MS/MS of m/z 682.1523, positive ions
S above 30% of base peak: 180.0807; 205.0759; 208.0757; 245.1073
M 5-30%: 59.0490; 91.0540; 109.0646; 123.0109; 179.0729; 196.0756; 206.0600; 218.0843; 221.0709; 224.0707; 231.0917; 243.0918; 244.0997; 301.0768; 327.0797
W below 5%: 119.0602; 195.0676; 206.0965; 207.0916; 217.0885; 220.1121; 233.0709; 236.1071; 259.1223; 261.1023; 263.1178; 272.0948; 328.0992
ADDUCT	[M]+
FORMULA	C32H32N3O10S2+
PRECURSOR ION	C32H32N3O10S2+
SMILES	c1cc(S(=O)(=O)N(CCCC(=O)ON2C(=O)CCC2=O)C(=O)c2c3ccccc3[n+](CCCS(=O)(=O)O)c3ccccc23)ccc1C
INSTRUMENT	Orbitrap ID-X
COLLISION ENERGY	60% (normalized)
